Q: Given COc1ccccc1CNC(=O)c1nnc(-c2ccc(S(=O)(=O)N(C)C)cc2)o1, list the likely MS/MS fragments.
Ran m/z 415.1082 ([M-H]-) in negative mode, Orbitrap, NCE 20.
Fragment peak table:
m/z: 41.998, 94.980, 252.044
norm. int.: 100, 12, 27
label: CNO-, -, C10H10N3O3S-
